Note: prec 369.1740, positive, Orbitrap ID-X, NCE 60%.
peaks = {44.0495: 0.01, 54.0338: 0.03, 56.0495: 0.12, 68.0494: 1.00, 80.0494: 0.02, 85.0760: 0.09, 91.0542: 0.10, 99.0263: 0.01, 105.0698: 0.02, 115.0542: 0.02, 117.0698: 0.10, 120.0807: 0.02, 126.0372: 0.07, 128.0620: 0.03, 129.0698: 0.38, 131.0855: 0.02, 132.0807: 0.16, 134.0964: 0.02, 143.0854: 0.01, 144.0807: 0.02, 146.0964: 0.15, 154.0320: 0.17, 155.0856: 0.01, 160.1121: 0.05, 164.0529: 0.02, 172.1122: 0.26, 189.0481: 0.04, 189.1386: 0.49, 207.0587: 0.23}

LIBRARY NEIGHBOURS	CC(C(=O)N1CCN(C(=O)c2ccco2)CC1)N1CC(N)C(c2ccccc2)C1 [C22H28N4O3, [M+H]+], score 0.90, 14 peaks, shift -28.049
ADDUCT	[M+H]+
FORMULA	C20H24N4OS
SMILES	Cc1sc2nc(C(C)N3CC(N)C(c4ccccc4)C3)[nH]c(=O)c2c1C
